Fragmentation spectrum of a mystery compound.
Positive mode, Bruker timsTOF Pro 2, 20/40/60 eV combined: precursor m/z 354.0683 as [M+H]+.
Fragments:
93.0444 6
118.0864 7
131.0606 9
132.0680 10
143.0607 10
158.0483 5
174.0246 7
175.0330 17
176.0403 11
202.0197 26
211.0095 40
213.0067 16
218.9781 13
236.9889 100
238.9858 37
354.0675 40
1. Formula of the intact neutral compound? C15H16ClN3O3S
2. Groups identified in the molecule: alcohol, urea, pyridine, thiophene, aryl chloride
3. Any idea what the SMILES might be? O=C(Nc1cccnc1-c1ccc(Cl)s1)NC1(CO)CCOC1
